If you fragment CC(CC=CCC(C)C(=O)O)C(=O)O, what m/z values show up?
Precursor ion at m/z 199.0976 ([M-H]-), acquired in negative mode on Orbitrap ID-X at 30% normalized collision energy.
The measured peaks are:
73.0292  5 "C3H5O2-" / 137.0972  15 "C9H13O-" / 155.1077  100 "C9H15O2-"
